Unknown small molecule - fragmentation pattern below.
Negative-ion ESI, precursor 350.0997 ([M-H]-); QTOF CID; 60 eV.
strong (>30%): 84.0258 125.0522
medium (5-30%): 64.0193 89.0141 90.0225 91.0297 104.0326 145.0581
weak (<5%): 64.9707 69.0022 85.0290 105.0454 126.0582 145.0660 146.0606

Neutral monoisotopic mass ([M-H]-): 350.0997 + 1.0073 = 351.1070 Da
Elemental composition C13H19F2N3O4S (+1.5 ppm, RDBE 5), picked from 92 formulas within 10 ppm.
Fragments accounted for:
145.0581 C6H7F2N2-, loss of C7H11NO4S
125.0522 C6H6FN2-, loss of C7H12FNO4S
Assigned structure CC1CCCN(S(=O)(=O)c2c(C(F)F)c(C)nn2C)C1C(=O)O; molecular formula C13H19F2N3O4S.
